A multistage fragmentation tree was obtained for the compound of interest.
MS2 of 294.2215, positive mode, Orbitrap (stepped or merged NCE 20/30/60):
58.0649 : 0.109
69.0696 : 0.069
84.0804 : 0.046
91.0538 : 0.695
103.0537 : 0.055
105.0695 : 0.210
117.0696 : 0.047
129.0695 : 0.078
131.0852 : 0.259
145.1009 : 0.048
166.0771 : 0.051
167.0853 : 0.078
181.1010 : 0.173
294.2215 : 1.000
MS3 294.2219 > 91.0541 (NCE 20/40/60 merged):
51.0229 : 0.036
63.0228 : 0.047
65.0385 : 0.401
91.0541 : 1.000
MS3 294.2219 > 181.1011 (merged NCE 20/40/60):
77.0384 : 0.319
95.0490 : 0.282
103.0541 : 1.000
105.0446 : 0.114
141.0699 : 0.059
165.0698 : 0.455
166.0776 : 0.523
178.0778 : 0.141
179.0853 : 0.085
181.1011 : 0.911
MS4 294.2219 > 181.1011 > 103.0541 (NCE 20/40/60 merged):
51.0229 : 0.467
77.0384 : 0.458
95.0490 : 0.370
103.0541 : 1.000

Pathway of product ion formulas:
C21H28N+ -(C14H21N)-> C7H7+
C21H28N+ -(C7H15N)-> C14H13+ -(C6H6)-> C8H7+
Adduct: [M+H-H2O]+. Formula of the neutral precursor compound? C21H29NO. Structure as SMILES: CN(C)CCCC(C)(O)C(Cc1ccccc1)c1ccccc1.
